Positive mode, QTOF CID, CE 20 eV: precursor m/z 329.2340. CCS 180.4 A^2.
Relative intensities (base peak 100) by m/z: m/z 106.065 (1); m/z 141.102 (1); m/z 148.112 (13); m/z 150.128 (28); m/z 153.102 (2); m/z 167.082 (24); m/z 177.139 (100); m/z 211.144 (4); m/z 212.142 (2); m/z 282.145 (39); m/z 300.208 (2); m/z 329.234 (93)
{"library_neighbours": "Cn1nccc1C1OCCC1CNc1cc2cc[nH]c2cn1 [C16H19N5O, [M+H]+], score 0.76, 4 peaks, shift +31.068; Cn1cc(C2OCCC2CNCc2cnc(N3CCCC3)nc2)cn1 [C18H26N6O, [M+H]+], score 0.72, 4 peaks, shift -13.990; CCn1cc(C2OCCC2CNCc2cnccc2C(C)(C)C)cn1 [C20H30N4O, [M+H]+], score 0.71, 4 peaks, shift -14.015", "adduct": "[M+H]+", "candidate_formulas": "C11H30ClFN8 (+0.4 ppm), C19H28N4O (+1.3 ppm), C16H29FN4O2 (-2.2 ppm), C17H33N2O2P (-3.8 ppm), C18H33ClN2O (-4.3 ppm); 14 CHNOPSFCl formulas within 10 ppm", "formula": "C19H28N4O", "fragments": "177.139 C11H17N2+, 150.128 C10H16N+, 148.112 C10H14N+", "groups": "secondary amine, pyridine, pyrazole", "smiles": "CC(C)Cc1ccc(CNCC2CCCOC2c2cn[nH]c2)cn1"}
